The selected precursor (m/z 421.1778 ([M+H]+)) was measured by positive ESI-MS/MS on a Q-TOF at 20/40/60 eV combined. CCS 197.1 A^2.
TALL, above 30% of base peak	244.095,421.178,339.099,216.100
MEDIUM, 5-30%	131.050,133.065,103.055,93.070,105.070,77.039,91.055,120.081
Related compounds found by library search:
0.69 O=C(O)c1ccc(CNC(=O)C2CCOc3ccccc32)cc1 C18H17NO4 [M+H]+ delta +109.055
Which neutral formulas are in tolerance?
C19H27F3N2O3S (+2.6 ppm), C19H22F2N6O3 (-3.9 ppm), C13H30ClFN6O4S (-3.9 ppm), C20H34FO2PS2 (-4.0 ppm), C15H23F3N8OS (+8.9 ppm); 170 CHNOPSFCl formulas within 10 ppm
Identify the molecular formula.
C19H27F3N2O3S
MS2 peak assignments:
339.099 C13H18F3N2O3S+; 244.095 C12H13F3NO+; 216.100 C11H13F3N+
SMILES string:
CNS(=O)(=O)c1cc(C(=O)N(CCC(F)(F)F)C2CCCCC2)cc(C)c1C
